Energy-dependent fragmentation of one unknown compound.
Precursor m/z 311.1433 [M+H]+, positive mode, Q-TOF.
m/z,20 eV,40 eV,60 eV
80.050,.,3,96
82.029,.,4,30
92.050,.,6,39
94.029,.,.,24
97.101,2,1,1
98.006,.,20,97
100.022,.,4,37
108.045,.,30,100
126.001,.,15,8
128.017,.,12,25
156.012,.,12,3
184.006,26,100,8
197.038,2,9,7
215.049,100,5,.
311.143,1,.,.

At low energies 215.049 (C8H11N2O3S+) dominates the spectrum; 108.045 (C6H6NO+) does so at high energies.
Which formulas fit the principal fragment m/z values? 215.049 C8H11N2O3S+; 184.006 C7H6NO3S+; 156.012 C6H6NO2S+; 128.017 C5H6NOS+; 126.001 C5H4NOS+; 108.045 C6H6NO+; 100.022 C4H6NS+; 98.006 C4H4NS+
Formula: C15H22N2O3S
Please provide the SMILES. CN(C(=O)c1ncccc1S(C)(=O)=O)C1CCCCCC1
